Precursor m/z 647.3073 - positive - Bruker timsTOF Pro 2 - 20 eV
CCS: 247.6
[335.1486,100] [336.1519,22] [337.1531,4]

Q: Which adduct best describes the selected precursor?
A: [2M+Na]+
Q: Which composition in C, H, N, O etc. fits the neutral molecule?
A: C17H20N4O2
Q: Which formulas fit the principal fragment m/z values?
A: 335.1486 C17H20N4NaO2+
